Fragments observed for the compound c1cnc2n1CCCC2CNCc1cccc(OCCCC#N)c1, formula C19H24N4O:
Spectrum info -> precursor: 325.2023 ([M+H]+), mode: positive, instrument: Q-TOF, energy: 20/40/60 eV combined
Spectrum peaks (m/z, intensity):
strong (>30%): 123.0921 [C7H11N2+] 325.2029 [C19H25N4O+]
medium (5-30%): 81.0448 [C4H5N2+] 82.0525 [C4H6N2+] 107.0507 [C7H7O+] 118.0658 [C8H8N+] 121.0765 [C7H9N2+] 133.0537 135.0923 [C8H11N2+] 146.0606 [C9H8NO+] 159.0684 174.0920 [C11H12NO+]
